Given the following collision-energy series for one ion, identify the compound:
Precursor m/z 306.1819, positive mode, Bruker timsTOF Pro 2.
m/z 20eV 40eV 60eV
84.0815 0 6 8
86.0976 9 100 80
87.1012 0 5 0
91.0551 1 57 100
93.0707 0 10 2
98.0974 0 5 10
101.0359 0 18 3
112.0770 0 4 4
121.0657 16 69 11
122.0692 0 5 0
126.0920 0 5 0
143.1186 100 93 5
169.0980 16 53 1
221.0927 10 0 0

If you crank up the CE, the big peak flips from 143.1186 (C7H15N2O+) to 91.0551 (C7H7+).
adduct: [M+H]+
fragments: 221.0927 C11H13N2O3+, 169.0980 C8H13N2O2+, 143.1186 C7H15N2O+, 121.0657 C8H9O+, 101.0359 C3H5N2O2+, 91.0551 C7H7+, 86.0976 C5H12N+
formula: C16H23N3O3
smiles: COc1ccccc1CNC(=O)NCC(=O)N1CCCCC1
